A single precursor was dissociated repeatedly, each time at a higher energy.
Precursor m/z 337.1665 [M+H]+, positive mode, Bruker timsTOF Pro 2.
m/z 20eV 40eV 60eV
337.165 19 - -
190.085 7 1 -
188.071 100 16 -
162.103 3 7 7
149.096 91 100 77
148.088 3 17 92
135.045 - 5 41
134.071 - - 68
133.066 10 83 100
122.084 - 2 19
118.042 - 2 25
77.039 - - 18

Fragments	188.071 C11H10NO2+, 148.088 C8H10N3+, 134.071 C7H8N3+, 122.084 C7H10N2+, 118.042 C6H4N3+, 77.039 C6H5+
Formula	C19H20N4O2
Smiles	COc1ccc(-c2cnc(CN3CCc4cnc(C)nc4C3)o2)cc1
